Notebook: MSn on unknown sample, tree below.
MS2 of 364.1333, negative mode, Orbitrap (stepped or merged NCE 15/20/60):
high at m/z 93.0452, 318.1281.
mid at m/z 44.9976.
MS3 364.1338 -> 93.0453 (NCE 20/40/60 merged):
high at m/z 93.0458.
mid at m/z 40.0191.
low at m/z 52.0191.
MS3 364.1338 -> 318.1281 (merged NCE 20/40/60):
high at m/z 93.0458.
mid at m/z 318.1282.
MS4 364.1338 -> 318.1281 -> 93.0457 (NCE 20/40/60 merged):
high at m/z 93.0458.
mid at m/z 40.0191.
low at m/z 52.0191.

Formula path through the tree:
C17H22N3O4S- -(C12H17NO4S)-> C5H5N2-
C17H22N3O4S- -(CH2O2)-> C16H20N3O2S- -(C11H15NO2S)-> C5H5N2-
1. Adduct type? [M+HCOO]-
2. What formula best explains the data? C16H21N3O2S
3. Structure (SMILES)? Cc1cc(C)c(C)c(S(=O)(=O)N2CCc3nc[nH]c3C2)c1C
4. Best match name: 5-(2,3,5,6-TETRAMETHYLBENZENESULFONYL)-1H,4H,5H,6H,7H-IMIDAZO[4,5-C]PYRIDINE
